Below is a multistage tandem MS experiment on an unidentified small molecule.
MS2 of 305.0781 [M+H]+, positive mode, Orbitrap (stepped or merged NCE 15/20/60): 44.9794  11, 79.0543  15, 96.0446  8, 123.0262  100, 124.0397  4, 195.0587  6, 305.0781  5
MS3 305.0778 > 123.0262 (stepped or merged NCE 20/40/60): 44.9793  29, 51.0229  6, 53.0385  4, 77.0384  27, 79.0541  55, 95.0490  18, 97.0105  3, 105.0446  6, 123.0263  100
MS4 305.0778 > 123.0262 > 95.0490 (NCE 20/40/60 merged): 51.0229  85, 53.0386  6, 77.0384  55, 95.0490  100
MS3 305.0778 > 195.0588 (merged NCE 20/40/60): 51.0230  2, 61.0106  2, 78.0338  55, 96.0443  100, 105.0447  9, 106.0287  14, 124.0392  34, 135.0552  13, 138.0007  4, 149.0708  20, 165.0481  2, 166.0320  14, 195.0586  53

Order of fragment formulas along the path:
C15H17N2OS2+ -(C8H10N2OS)-> C7H7S+
C15H17N2OS2+ -(C6H6S)-> C9H11N2OS+
1. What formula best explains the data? C15H16N2OS2
2. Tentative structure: c1cccnc1C(=O)N1CCSC(c2cccs2)CC1
